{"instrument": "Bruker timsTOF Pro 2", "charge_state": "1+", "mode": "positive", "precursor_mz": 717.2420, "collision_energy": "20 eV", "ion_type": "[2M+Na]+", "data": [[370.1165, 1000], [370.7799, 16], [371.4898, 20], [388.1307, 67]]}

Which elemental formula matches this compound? C20H17N3O3
Count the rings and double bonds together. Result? 14
